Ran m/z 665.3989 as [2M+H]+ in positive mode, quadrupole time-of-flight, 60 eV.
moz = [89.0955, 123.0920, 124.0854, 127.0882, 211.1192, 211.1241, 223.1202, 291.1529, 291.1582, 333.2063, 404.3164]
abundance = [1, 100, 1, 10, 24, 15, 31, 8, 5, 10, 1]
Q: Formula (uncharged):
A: C16H24N6O2
Q: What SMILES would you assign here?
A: CC(=O)NC1(c2nc(C)no2)CCN(Cc2cncn2C(C)C)C1
